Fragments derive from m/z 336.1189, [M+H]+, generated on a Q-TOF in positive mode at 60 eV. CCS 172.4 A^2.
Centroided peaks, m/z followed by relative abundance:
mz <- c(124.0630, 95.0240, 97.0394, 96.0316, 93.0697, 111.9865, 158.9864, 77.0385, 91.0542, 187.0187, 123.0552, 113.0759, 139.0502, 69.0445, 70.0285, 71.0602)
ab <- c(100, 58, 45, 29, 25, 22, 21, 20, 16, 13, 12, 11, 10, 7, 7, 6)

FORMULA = C13H19F2N3O3S
SMILES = O=S(=O)(NCC1CCCCC1(F)F)c1cnn2c1OCCC2
